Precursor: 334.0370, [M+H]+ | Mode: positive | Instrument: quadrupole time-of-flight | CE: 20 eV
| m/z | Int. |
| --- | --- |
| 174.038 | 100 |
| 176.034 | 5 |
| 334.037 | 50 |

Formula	C16H12FNO2S2
Precursor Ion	C16H13FNO2S2+
Groups	sulfone, benzene ring, thiazole, aryl fluoride
Smiles	O=S(=O)(Cc1csc(-c2ccccc2)n1)c1ccc(F)cc1
